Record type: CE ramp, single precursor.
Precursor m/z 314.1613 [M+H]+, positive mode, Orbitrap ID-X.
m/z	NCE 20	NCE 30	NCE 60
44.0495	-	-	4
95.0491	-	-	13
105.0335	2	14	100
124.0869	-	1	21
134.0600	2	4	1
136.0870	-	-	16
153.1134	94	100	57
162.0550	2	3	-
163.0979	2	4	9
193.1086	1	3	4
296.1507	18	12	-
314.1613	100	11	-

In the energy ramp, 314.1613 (C16H20N5O2+) starts as the base peak and 105.0335 (C7H5O+) ends as it.
{"formula": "C16H19N5O2", "smiles": "CN(C)c1ccnc(CNC(=O)CNC(=O)c2ccccc2)n1"}
